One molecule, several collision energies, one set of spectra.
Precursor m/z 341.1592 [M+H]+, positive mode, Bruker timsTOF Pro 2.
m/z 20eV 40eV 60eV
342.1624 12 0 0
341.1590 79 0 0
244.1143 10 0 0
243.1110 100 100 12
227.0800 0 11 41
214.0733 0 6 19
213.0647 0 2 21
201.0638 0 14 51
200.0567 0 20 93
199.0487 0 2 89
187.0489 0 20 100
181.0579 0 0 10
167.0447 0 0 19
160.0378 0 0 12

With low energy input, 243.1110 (C12H14F3N2+) is the prominent product ion; with high energy input, 187.0489 (C8H6F3N2+) is.
Question: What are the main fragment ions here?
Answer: 243.1110 C12H14F3N2+; 227.0800 C11H10F3N2+; 213.0647 C10H8F3N2+; 201.0638 C9H8F3N2+; 200.0567 C9H7F3N2+; 199.0487 C9H6F3N2+; 187.0489 C8H6F3N2+; 160.0378 C7H5F3N+
Question: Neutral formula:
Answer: C16H19F3N4O
Question: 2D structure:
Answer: C1CCN(c2ccc(C(F)(F)F)cc2NCc2nnc(CC)o2)C1
